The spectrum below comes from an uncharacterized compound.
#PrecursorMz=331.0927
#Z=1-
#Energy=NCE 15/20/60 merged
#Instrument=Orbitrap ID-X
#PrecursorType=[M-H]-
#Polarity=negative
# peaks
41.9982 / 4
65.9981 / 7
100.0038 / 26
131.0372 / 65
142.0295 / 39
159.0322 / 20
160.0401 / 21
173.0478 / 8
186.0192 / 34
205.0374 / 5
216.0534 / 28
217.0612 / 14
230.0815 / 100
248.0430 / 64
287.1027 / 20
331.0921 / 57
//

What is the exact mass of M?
332.1008
Parent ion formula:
C16H15N2O6-
What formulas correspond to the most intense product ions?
248.0430 C11H8N2O5-, 230.0815 C13H12NO3-, 131.0372 C8H5NO-
Precursor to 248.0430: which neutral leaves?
C5H7O
Formula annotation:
C16H16N2O6
Rings/DBs:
10
What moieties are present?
carboxylic acid, amide, phenol, benzene ring, pyridine
Compound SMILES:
C(=O)(NCC(=O)O)c1c(O)c2ccccc2n(OCC2CC2)c1=O
Library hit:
Desidustat
